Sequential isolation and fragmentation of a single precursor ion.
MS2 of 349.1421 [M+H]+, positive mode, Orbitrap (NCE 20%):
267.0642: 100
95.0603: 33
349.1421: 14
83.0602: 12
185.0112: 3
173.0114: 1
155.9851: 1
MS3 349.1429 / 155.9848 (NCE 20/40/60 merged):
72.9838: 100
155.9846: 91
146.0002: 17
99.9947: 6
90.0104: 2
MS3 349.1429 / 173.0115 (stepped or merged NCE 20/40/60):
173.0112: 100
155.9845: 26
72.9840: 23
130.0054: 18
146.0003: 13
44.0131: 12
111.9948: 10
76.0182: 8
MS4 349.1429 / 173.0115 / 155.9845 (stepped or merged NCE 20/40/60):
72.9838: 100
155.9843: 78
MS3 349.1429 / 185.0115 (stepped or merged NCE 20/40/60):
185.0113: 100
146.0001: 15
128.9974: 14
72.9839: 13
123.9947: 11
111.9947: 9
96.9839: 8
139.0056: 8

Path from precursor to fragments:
C17H22ClN4O2+, minus C11H19N3 gives C6H3ClNO2+
C17H22ClN4O2+, minus C11H16N2 gives C6H6ClN2O2+, minus H3N gives C6H3ClNO2+
C17H22ClN4O2+, minus C10H16N2 gives C7H6ClN2O2+
- Formula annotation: C17H21ClN4O2
- Putative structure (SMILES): c1n[nH]c(C)c1CNC(=O)c1cnc(OC2CCCCC2)c(Cl)c1
